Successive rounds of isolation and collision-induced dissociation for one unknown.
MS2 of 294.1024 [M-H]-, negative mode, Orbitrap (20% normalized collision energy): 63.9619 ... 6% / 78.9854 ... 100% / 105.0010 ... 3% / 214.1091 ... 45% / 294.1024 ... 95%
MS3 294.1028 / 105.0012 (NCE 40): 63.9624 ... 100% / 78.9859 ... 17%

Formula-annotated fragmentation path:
C12H16N5O2S-, minus C9H11N5 gives C3H5O2S-
Molecular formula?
C12H17N5O2S
Structure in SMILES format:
CCCc1cc(N2CC(S(C)(=O)=O)C2)n2ncnc2n1
